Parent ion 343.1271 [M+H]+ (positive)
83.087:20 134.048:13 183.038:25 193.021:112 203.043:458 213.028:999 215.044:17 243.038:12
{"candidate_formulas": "C11H20F6N2OS (-0.7 ppm), C16H17F3N2O3 (+2.0 ppm), C14H14N8O3 (+2.7 ppm), C12H16F2N8S (+3.4 ppm); 78 CHNOPSFCl formulas within 10 ppm", "formula": "C16H17F3N2O3", "fragments": "213.028 C9H4F3N2O+; 203.043 C8H6F3N2O+", "groups": "amide; benzene ring; trifluoromethyl", "smiles": "O=C(COC1CCCCC1)Nc1cccc2oc(C(F)(F)F)nc12", "instrument": "Bruker timsTOF Pro 2", "collision_energy": "40 eV", "ccs": "176.8"}
